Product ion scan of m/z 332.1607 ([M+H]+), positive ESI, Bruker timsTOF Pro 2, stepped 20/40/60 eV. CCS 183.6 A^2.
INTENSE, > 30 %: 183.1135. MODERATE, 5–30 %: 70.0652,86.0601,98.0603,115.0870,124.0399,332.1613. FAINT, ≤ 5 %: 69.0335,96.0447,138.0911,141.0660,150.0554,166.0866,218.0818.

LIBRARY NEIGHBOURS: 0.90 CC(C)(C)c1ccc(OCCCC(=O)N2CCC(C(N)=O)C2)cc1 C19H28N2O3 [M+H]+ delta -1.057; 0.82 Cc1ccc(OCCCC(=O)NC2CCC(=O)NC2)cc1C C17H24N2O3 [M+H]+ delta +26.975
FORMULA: C17H21N3O4
FRAGMENTS: 183.1135 C9H15N2O2+, 124.0399 C6H6NO2+, 115.0870 C5H11N2O+, 98.0603 C5H8NO+, 86.0601 C4H8NO+
GROUPS: amide; methoxy; nitrile; benzene ring; pyrrolidine
SMILES: COc1cc(C#N)ccc1OCCCC(=O)N1CCC(C(N)=O)C1
